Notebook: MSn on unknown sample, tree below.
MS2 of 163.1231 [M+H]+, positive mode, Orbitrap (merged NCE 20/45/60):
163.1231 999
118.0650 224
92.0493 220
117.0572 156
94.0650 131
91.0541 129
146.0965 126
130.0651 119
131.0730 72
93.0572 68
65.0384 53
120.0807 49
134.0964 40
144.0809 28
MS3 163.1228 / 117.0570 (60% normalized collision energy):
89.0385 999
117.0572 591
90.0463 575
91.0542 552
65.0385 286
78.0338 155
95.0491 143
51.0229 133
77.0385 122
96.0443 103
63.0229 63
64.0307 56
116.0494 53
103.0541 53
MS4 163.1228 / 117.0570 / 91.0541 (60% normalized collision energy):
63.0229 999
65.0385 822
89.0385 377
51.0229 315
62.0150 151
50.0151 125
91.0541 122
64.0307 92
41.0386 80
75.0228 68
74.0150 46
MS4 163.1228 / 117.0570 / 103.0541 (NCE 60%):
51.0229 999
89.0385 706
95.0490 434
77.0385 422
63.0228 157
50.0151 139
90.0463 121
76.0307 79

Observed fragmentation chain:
C10H15N2+, minus C2H8N gives C8H7N+, minus CN gives C7H7+
C10H15N2+, minus C2H8N gives C8H7N+, minus N gives C8H7+
Formula	C10H14N2
Class	Alkaloids and derivatives
Name	3-(piperidin-2-yl)pyridine
Smiles	c1cncc(C2CCCCN2)c1
